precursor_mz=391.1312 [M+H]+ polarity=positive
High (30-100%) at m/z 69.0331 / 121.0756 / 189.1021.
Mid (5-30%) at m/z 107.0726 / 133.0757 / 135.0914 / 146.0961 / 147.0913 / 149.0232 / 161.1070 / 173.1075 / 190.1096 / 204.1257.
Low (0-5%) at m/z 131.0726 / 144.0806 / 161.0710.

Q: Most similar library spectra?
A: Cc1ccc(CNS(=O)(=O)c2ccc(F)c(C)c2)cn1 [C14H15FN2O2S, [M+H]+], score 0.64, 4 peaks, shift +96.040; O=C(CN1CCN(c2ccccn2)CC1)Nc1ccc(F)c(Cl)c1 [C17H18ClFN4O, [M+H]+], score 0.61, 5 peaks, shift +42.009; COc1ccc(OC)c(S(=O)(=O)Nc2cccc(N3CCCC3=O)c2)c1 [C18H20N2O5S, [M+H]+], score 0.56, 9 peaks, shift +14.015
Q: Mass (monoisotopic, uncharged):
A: 390.1249
Q: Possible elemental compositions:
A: C14H22F4N2O4S (+0.7 ppm), C19H22N2O5S (-2.6 ppm), C22H24ClFOS (+4.8 ppm); 78 CHNOPSFCl formulas within 5 ppm
Q: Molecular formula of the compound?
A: C19H22N2O5S
Q: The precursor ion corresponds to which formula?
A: C19H23N2O5S+
Q: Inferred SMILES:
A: COc1ccc(S(=O)(=O)Nc2ccc(N3CCCC3=O)c(C)c2)cc1OC
Q: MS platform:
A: Orbitrap ID-X
Q: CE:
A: NCE 60
